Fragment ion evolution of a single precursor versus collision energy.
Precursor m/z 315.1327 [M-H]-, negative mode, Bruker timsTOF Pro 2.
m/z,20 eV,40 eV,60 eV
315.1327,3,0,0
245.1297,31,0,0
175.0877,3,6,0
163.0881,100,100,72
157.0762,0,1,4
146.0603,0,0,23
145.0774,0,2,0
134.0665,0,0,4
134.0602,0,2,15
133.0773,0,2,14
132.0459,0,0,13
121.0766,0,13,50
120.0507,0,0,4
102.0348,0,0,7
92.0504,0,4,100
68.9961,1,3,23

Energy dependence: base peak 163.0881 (C9H11N2O-) at low CE -> 92.0504 (C6H6N-) at high CE.
1. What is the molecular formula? C15H19F3N2O2
2. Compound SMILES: CC(=O)Nc1ccccc1CN1CCC(O)(C(F)(F)F)CC1
